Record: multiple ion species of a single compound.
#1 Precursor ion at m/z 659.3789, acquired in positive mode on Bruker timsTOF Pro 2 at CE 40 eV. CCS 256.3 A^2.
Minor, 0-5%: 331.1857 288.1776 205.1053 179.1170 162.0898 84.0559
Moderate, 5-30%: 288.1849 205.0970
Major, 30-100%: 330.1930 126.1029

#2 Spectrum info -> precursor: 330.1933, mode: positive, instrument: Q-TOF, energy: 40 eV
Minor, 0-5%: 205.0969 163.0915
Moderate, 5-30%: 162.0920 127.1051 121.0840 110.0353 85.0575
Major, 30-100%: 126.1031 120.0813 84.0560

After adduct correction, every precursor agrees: 329.1858 from 659.3789 as [2M+H]+; 329.1860 from 330.1933 as [M+H]+.
Molecular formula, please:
C17H23N5O2
Assigned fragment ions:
from the [2M+H]+ precursor, 330.1930 C17H24N5O2+; 205.0970 C11H13N2O2+; 179.1170 C10H15N2O+; 126.1029 C6H12N3+; 84.0559 C3H6N3+
Tentative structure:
CC(=O)Nc1ccc(CCNC(=O)Nc2cnn(C(C)C)c2)cc1
